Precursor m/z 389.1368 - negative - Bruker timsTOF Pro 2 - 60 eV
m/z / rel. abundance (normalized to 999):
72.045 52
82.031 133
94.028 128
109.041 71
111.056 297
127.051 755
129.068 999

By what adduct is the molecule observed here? [M-H]-
What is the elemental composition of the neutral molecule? C19H23ClN4O3
Calculated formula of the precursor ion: C19H22ClN4O3-
Annotated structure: c1cc(Cl)ccc1-n1ncc(C(C)NC(=O)C2CC(O)CN2C(C)=O)c1C
Proposed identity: (2S,4R)-1-acetyl-N-{1-[1-(4-chlorophenyl)-5-methyl-1H-pyrazol-4-yl]ethyl}-4-hydroxypyrrolidine-2-carboxamide
